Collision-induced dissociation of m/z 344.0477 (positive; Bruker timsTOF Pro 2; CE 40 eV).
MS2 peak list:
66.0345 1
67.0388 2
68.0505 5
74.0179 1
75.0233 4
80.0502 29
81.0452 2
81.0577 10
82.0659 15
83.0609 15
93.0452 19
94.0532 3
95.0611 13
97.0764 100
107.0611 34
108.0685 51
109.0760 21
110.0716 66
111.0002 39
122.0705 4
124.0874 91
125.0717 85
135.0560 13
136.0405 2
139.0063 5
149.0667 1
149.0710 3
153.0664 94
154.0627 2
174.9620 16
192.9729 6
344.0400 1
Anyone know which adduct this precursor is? [M+H]+
From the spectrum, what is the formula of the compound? C13H14ClN3O4S
Which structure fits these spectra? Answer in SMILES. Cc1c(C(NS(=O)(=O)c2ccccc2Cl)C(=O)O)cnn1C
